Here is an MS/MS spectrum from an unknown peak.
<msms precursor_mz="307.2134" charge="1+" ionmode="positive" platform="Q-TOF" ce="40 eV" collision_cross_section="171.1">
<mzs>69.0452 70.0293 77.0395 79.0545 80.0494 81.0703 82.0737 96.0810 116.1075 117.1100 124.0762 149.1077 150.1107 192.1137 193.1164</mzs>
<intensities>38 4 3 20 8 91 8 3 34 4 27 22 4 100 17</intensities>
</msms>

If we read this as [M+H]+, the neutral should be 307.2134 - 1.0073 = 306.2061 Da.
Note: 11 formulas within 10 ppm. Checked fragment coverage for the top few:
C9H26N10S -0.5 ppm, 85%
C16H26N4O2 +1.8 ppm, 93%
C14H31N2O3P -3.6 ppm, 72%
C9H23FN10O +6.8 ppm, 87%
C14H25F3N4 +9.8 ppm, 86%
Fragment-based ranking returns C16H26N4O2; error = +1.8 ppm, RDBE = 6.
Product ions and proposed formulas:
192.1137 C10H14N3O+, loss of C6H13NO
124.0762 C7H10NO+, loss of C9H17N3O
116.1075 C6H14NO+, loss of C10H13N3O
81.0703 C6H9+, loss of C10H18N4O2
69.0452 C3H5N2+, loss of C13H22N2O2
Annotation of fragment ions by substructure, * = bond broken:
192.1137 *C(=O)NC1CCCCC1n1cccn1
124.0762 *C(=O)NC1CCCCC1*
116.1075 *N1CCOCC1CC
81.0703 *C1CCCCC1*
Assigned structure c1cnn(C2CCCCC2NC(=O)N2CCOCC2CC)c1; molecular formula C16H26N4O2.
